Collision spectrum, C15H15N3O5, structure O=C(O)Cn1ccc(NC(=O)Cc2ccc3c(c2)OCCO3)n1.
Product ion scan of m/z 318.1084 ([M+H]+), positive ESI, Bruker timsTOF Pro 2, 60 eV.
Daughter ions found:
+++, > 30 %	149.0607, 96.0565, 123.0450
++, 5–30 %	77.0399, 121.0660, 105.0347, 91.0554, 93.0709
+, ≤ 5 %	131.0497, 103.0549, 69.0455, 121.0719
